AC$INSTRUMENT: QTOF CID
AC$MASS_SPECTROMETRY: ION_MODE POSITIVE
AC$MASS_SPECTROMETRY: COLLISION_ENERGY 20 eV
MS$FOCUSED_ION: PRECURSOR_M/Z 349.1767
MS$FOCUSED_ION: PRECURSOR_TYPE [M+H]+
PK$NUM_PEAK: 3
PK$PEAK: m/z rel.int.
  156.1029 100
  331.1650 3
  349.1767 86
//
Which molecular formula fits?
C18H24N2O5
Ion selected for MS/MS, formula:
C18H25N2O5+
MS2 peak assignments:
156.1029 C8H14NO2+
Which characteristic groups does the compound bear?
carboxylic acid; amide; tertiary amine; benzene ring; piperidine
SMILES:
CC(C(=O)Nc1ccc2c(c1)OCCCO2)N1CCC(C(=O)O)CC1
